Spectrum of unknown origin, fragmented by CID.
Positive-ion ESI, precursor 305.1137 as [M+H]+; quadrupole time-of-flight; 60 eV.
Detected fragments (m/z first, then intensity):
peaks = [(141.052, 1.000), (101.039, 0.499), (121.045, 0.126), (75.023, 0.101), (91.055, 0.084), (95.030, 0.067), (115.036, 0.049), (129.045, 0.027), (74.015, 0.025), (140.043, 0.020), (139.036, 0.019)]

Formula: C13H18F2N2O2S
Smiles: c1(F)c(C)ccc(F)c1CN1CCC(S(N)(=O)=O)CC1
